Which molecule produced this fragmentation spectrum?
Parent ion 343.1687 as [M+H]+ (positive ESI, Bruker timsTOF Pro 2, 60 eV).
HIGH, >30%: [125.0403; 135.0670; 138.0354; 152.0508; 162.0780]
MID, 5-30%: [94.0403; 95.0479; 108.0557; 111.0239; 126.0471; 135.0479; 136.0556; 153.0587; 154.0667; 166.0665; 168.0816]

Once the [M+H]+ adduct is accounted for, M = 343.1687 - 1.0073 = 342.1614 Da.
Only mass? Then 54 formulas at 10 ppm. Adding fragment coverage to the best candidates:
C14H20F2N6O2 -0.5 ppm, 100%
C15H24FN4O2P -2.0 ppm, 100%
C17H19FN6O +2.9 ppm, 100%
C16H23FN2O5 +6.8 ppm, 100%
No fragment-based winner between C17H19FN6O and C14H20F2N6O2; C17H19FN6O is assigned (+2.9 ppm, RDBE 11).
Which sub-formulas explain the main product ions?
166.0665 C9H9FNO+, loss of C8H11N5
162.0780 C7H8N5+, loss of C10H12FNO
152.0508 C8H7FNO+, loss of C9H13N5
138.0354 C7H5FNO+, loss of C10H15N5
135.0670 C6H7N4+, loss of C11H13FN2O
125.0403 C7H6FO+, loss of C10H14N6
111.0239 C6H4FO+, loss of C11H16N6
Bond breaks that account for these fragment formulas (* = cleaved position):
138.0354 *N(*)c1ccc(F)c(OC)c1
135.0670 *c1ccc2nnc(C)n2n1
125.0403 *c1ccc(F)c(OC)c1
111.0239 *Oc1cc(*)ccc1F
Answer: 1-(4-fluoro-3-methoxyphenyl)-4-{3-methyl-[1,2,4]triazolo[4,3-b]pyridazin-6-yl}piperazine; C17H19FN6O; COc1cc(N2CCN(c3ccc4nnc(C)n4n3)CC2)ccc1F
